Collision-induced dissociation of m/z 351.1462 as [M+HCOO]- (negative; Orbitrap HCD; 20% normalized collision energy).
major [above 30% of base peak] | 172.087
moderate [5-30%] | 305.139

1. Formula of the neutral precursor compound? C18H18N4O
2. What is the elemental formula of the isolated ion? C19H19N4O3-
3. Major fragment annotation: 305.139 C18H17N4O-
4. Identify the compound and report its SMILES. Cc1ccc(NC(=O)Nc2cc(C)nn2-c2ccccc2)cc1
